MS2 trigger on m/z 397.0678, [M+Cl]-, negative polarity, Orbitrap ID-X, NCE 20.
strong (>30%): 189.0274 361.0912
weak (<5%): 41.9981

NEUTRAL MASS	362.0991
CANDIDATE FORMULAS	C13H20FN4O3PS (+1.7 ppm), C17H13F3N4O2 (-1.8 ppm), C10H10F4N10O (+2.4 ppm), C10H18F3N4O5P (+4.7 ppm); 66 CHNOPSFCl formulas within 5 ppm
FORMULA	C17H13F3N4O2
FRAGMENTS	361.0912 C17H12F3N4O2-
NEUTRAL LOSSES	ClH (hydrogen chloride) to 361.0912
SMILES	O=C(NCCc1nnc(-c2ccccc2)o1)c1ccnc(C(F)(F)F)c1
